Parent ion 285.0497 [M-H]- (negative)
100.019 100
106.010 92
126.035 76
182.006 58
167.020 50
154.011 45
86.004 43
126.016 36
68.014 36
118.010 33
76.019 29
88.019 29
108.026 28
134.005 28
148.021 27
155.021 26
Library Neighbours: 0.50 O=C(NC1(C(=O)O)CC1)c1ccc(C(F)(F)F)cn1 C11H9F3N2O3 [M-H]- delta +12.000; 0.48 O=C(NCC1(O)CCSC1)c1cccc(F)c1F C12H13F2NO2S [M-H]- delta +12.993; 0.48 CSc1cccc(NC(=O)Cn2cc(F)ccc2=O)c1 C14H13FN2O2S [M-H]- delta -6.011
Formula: C12H9F3N2O3
Fragments: 182.006 C8H2F2NO2-, 154.011 C7H2F2NO-, 126.016 C6H2F2N-, 100.019 C7H2N-, 86.004 C6N-
Smiles: O=C(Cc1ccon1)Nc1ccc(O)c(C(F)(F)F)c1
Instrument: Bruker timsTOF Pro 2
Collision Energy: 60 eV
Ccs: 157.0
